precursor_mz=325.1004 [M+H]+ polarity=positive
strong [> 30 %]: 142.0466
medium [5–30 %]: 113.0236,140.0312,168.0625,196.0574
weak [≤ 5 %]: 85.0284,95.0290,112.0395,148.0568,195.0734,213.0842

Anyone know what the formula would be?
C15H14F2N2O4
The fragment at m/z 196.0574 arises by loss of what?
C5H7NO3
Compound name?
2-{[1-(2,6-difluorophenyl)-2-oxopyrrolidin-3-yl]carbamoyl}cyclopropane-1-carboxylic acid
Connectivity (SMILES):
O=C(O)C1CC1C(=O)NC1CCN(c2c(F)cccc2F)C1=O
Instrument:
Bruker timsTOF Pro 2
CE:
40 eV
Collision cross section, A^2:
174.7
